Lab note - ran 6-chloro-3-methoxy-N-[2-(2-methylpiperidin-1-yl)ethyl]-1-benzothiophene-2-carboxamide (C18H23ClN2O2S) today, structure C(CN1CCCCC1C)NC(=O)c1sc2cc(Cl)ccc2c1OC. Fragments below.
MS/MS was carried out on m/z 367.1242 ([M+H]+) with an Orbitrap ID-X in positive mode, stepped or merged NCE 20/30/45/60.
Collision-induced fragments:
367.1238  69, 268.0195  100, 252.9957  82, 224.9773  10, 209.9538  7, 208.9697  13, 100.1120  5
